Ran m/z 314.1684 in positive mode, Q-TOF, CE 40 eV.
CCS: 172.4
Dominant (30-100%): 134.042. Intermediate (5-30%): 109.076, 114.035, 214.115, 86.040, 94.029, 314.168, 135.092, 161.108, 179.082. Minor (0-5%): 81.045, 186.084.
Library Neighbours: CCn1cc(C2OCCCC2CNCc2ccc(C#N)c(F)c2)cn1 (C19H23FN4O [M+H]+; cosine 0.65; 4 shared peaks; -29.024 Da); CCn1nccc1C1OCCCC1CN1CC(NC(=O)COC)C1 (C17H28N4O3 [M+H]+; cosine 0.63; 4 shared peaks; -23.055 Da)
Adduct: [M+H]+
Formula: C15H21F2N3O2
Fragments: 214.115 C10H14F2N3+; 179.082 C9H11N2O2+; 134.042 C5H6F2NO+; 114.035 C5H5FNO+; 109.076 C6H9N2+; 94.029 C5H4NO+; 86.040 C4H5FN+; 81.045 C4H5N2+
Smiles: CCn1cc(C2OCCCC2C(=O)N2CCC(F)(F)C2)cn1
